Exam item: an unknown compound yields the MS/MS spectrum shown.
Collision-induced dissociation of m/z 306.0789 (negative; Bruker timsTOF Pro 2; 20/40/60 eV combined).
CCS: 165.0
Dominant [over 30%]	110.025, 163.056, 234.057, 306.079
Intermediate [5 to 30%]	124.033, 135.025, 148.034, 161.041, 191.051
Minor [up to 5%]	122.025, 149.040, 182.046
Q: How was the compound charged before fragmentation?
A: [M-H]-
Q: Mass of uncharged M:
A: 307.0856
Q: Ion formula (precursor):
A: C15H13FNO5-
Q: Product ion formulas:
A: 234.057 C12H9FNO3-; 191.051 C11H8FO2-; 163.056 C10H8FO-; 161.041 C10H6FO-; 124.033 C7H5FO-; 122.025 C6H4NO2-; 110.025 C5H4NO2-
Q: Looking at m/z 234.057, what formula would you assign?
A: C12H9FNO3-
Q: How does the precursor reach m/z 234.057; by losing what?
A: C3H4O2
Q: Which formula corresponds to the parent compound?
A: C15H14FNO5
Q: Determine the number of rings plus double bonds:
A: 9
Q: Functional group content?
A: carboxylic acid; amide; benzene ring; furan; aryl fluoride
Q: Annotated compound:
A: 3-({5-[(4-fluorophenoxy)methyl]furan-2-yl}formamido)propanoic acid
Q: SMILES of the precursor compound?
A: c1cc(F)ccc1OCc1ccc(C(=O)NCCC(=O)O)o1
